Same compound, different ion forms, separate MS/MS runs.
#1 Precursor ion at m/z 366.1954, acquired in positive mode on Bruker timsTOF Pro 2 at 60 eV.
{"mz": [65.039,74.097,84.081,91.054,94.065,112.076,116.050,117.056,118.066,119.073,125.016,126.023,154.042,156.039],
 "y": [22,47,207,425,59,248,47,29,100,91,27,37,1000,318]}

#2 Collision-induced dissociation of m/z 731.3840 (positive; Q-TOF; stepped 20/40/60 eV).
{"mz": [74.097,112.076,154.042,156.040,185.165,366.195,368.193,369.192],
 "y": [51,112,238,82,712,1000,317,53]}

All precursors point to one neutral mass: 365.1881 from 366.1954 as [M+H]+, 365.1884 from 731.3840 as [2M+H]+.
Formula	C19H28ClN3O2
Fragments	from the [2M+H]+ precursor, 366.195 C19H29ClN3O2+, 185.165 C10H21N2O+, 154.042 C8H9ClN+, 112.076 C6H10NO+, 74.097 C4H12N+
Smiles	CN(C(=O)C1CCN(C(=O)CNc2cc(C)ccc2Cl)CC1)C(C)C
Name	1-{2-[(2-chloro-5-methylphenyl)amino]acetyl}-N-methyl-N-(propan-2-yl)piperidine-4-carboxamide
